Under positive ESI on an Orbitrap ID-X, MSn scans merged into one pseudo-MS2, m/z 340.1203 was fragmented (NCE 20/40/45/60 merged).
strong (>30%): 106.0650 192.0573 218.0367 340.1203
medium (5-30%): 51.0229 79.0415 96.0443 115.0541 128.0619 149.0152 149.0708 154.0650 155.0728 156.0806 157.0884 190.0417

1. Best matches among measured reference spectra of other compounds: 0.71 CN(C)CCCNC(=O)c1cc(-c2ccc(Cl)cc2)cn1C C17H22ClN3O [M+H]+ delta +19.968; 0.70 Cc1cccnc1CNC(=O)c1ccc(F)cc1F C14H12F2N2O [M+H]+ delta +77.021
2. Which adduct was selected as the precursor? [M+H]+
3. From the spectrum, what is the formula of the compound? C19H18ClN3O
4. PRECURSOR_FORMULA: C19H19ClN3O+
5. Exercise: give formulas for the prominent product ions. 218.0367 C12H9ClNO+; 192.0573 C11H11ClN+; 190.0417 C11H9ClN+; 157.0884 C11H11N+; 156.0806 C11H10N+; 154.0650 C11H8N+; 149.0708 C8H9N2O+; 106.0650 C7H8N+
6. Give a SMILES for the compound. CC(NC(=O)c1cc(-c2ccc(Cl)cc2)cn1C)c1cccnc1
7. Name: 4-(4-CHLOROPHENYL)-1-METHYL-N-[1-(PYRIDIN-3-YL)ETHYL]-1H-PYRROLE-2-CARBOXAMIDE
